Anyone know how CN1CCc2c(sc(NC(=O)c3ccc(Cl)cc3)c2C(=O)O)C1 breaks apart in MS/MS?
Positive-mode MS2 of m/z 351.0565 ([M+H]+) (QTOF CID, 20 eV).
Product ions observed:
# minor (0-5%)
307.0671
# moderate (5-30%)
138.9955,152.0174,351.0576
# major (30-100%)
308.0151
Ion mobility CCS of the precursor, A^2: 185.7
